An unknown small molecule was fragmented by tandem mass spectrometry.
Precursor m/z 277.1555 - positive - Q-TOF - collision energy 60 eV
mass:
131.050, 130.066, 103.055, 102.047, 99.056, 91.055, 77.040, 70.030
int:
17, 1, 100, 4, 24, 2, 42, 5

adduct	[M+H]+
formula	C15H20N2O3
smiles	C1(c2ccccc2)CC(=O)NCCN1CCC(=O)OC
